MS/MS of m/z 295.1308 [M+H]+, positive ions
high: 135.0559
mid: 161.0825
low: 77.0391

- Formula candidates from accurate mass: C17H17F3O (+1.3 ppm), C15H14N6O (+2.1 ppm), C7H18F4N6S (-4.9 ppm); 33 CHNOPSFCl formulas within 10 ppm
- Formula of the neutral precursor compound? C15H14N6O
- 2D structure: c1(-c2nnc[nH]2)cccc(NC(=O)c2n[nH]c3c2CCC3)c1
- Instrument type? Bruker timsTOF Pro 2
- Energy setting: 40 eV
- CCS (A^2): 178.6
